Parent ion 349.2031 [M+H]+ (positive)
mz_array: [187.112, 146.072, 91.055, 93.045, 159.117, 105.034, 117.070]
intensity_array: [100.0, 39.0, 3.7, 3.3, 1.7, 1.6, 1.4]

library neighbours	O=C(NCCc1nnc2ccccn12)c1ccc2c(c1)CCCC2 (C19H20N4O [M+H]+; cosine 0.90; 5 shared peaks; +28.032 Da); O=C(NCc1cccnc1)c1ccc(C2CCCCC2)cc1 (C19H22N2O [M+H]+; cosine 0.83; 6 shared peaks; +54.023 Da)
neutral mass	348.1950
candidate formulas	C21H24N4O (+2.3 ppm), C20H29ClN2O (-2.9 ppm), C10H26F2N6O5 (+7.3 ppm); 33 CHNOPSFCl formulas within 10 ppm
formula	C21H24N4O
diagnostic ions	91.055 = benzyl/tropylium
smiles	O=C(NCCc1nnc2ccccn12)c1ccc(C2CCCCC2)cc1
instrument	Bruker timsTOF Pro 2
collision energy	40 eV
ccs	192.6
